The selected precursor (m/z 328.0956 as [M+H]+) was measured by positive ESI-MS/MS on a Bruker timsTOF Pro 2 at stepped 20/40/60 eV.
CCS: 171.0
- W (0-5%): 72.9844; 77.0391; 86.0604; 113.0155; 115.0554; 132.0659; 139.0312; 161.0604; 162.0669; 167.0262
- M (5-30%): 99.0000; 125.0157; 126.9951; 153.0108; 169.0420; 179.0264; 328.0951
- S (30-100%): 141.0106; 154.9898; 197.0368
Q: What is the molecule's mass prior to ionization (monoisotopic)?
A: 327.0874
Q: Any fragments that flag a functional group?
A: 125.0157 = chlorobenzyl
Q: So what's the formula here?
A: C15H18ClNO5
Q: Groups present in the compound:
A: carboxylic acid; amide; benzene ring; morpholine; aryl chloride
Q: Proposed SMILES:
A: CCCOc1ccc(Cl)cc1C(=O)N1CCOC(C(=O)O)C1
